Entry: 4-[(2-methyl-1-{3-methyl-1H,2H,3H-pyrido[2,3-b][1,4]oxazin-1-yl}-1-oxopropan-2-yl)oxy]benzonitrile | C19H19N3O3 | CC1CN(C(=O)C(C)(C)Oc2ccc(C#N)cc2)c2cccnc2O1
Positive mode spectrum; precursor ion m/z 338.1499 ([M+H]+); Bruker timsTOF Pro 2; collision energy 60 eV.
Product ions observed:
strong (>30%): 95.0374 [C5H5NO+]
medium (5-30%): 94.0297 [C5H4NO+] 102.0347 [C7H4N+] 108.0451 [C6H6NO+] 110.0488 [C5H6N2O+] 120.0456 [C7H6NO+] 121.0418 [C6H5N2O+] 122.0610 [C7H8NO+] 123.0684 [C7H9NO+] 133.0771 [C8H9N2+] 149.0722 [C8H9N2O+]
weak (<5%): 80.0503 [C5H6N+] 81.0459 [C4H5N2+] 93.0455 [C5H5N2+] 109.0525 [C6H7NO+] 123.0562 [C6H7N2O+]
Collision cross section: 182.6
